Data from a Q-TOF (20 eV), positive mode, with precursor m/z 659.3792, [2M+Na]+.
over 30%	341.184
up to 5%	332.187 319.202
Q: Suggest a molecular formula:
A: C18H26N2O3
